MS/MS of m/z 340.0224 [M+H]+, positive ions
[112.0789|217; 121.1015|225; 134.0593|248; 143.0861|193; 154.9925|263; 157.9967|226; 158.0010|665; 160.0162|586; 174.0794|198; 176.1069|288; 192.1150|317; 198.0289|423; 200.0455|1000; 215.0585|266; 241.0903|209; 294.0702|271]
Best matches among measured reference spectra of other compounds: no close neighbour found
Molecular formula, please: C12H12ClF2NO4S
Inferred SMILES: CC1(NS(=O)(=O)c2cc(Cl)ccc2C(=O)O)CC(F)(F)C1
Instrument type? Bruker timsTOF Pro 2
Which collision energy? 40 eV
CCS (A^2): 178.1
